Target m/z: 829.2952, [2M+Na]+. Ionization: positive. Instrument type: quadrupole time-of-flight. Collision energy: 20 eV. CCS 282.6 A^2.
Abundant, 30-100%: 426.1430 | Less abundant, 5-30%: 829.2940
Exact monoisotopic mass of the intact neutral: 403.1532. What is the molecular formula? C23H21N3O4. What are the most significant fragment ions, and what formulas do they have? 426.1430 C23H21N3NaO4+.
